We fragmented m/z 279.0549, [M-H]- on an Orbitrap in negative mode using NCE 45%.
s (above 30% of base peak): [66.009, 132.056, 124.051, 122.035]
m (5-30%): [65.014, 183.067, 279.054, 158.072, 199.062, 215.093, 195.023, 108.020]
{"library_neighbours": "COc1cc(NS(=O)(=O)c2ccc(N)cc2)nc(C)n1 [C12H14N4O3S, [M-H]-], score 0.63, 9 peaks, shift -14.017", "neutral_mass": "280.0630", "formula": "C11H12N4O3S", "precursor_ion": "C11H11N4O3S-", "class": "Benzene and substituted derivatives / Benzenesulfonamides", "smiles": "COc1cc(NS(=O)(=O)c2ccc(N)cc2)ncn1", "name": "sulfamonomethoxine"}
